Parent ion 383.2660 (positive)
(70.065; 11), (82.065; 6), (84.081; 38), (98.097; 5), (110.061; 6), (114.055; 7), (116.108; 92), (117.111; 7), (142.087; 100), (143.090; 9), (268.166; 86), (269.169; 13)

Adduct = [M+H]+
Neutral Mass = 382.2580
Formula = C19H34N4O4
Diagnostic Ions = 84.081 = tetrahydropyridinium (piperidine type)
Smiles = COC1CCN(C(=O)NCC2(NC(=O)N3CCC(OC)CC3)CCC2)CC1
Instrument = Bruker timsTOF Pro 2
Collision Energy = 20/40/60 eV combined
Ccs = 200.9
